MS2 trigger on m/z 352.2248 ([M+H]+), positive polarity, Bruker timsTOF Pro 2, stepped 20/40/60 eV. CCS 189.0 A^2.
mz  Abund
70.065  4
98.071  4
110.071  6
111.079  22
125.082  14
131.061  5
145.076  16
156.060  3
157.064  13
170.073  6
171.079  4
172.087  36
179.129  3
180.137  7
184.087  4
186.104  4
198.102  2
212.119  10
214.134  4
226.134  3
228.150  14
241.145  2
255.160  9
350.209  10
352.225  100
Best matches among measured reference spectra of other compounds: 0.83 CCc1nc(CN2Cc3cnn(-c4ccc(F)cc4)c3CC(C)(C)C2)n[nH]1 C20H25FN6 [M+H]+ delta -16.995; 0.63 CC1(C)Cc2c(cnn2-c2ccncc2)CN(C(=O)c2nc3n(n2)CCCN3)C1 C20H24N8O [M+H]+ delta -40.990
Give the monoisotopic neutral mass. 351.2171
Predicted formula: C19H25N7
Identify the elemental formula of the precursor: C19H26N7+
Inferred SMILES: n1(-c2ccncc2)ncc2c1CC(C)(C)CN(Cc1n[nH]c(CC)n1)C2
